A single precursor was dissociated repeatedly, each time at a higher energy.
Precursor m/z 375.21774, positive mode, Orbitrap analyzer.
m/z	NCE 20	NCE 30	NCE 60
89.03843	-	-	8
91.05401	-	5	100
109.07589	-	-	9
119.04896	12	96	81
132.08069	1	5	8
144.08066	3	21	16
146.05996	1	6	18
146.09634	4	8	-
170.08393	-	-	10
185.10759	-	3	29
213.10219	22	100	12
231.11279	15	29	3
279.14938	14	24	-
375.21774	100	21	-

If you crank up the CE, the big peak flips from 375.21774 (C23H27N4O+) to 91.05401 (C7H7+).
Give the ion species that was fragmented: [M+H]+
What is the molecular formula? C23H26N4O
What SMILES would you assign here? Cc1cc(C)n(Cc2cccc(C(=O)N3CC(N)C(c4ccccc4)C3)c2)n1
